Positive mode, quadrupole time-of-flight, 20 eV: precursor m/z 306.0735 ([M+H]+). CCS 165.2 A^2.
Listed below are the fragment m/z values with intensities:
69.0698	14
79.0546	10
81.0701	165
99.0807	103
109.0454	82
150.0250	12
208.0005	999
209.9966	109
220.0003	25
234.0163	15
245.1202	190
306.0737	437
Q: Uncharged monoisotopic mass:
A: 305.0657
Q: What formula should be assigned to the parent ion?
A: C14H16N3OS2+
Q: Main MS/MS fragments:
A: 208.0005 C8H6N3S2+, 99.0807 C6H11O+, 81.0701 C6H9+
Q: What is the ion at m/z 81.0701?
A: C6H9+
Q: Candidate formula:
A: C14H15N3OS2
Q: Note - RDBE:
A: 9
Q: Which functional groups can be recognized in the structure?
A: thioether; benzene ring; thiazole
Q: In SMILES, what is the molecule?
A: CC1CC(Sc2nnc3sc4ccccc4n23)CCO1
